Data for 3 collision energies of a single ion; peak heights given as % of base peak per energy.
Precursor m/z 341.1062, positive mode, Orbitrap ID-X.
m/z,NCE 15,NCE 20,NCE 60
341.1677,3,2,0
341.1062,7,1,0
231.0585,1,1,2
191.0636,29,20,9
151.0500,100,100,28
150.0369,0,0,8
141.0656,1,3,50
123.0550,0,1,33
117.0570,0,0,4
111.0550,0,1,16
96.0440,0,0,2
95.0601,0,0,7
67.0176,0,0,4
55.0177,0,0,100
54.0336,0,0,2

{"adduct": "[M+H]+", "fragments": "191.0636 C10H11N2S+; 151.0500 C7H7N2O2+; 123.0550 C6H7N2O+; 111.0550 C5H7N2O+", "formula": "C17H16N4O2S", "smiles": "Cc1cc(=O)n(CC(=O)Nc2ccccc2-c2csc(C)n2)cn1"}
